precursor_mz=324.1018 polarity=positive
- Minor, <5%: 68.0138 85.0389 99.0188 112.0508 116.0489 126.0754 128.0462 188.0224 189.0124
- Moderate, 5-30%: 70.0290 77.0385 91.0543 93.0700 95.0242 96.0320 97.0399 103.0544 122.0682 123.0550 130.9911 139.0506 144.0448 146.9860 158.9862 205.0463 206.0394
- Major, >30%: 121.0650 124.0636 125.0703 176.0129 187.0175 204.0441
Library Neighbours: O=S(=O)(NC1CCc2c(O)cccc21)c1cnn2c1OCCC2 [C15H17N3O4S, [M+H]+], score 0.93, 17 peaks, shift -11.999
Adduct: [M+H]+
Formula: C14H17N3O4S
Diagnostic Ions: 91.0543 = benzyl/tropylium; 77.0385 = phenyl
Rdbe: 8
Smiles: CC(NS(=O)(=O)c1cnn2c1OCCC2)c1cccc(O)c1
Instrument: Bruker timsTOF Pro 2
Collision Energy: 40 eV
Ccs: 167.9
